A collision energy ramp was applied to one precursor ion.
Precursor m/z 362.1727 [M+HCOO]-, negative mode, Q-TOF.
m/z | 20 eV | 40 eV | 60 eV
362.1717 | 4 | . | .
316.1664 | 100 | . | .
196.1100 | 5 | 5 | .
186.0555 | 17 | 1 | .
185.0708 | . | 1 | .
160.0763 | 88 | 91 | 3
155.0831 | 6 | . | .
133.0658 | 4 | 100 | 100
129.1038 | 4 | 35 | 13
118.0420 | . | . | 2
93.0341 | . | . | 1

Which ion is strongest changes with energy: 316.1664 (C17H22N3O3-) at the low end, 133.0658 (C9H9O-) at the high end.
- Give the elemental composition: C17H23N3O3
- Structure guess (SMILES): Cc1c(CNC(=O)NCCNC(=O)C(C)C)oc2ccccc12
